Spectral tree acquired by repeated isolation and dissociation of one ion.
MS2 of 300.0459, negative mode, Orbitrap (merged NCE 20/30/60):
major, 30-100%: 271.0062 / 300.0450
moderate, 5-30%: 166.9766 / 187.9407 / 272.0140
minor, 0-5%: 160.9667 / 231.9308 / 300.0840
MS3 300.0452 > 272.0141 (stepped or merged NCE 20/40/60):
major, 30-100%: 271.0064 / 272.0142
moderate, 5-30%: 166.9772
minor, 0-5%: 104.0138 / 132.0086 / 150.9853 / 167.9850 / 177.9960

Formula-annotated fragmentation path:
C13H15ClNO3S- -(C2H4)-> C11H11ClNO3S-
1. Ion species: [M-H]-
2. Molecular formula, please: C13H16ClNO3S
3. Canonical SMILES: O(CC)c1cc(C(=S)N2CCOCC2)cc(Cl)c1O
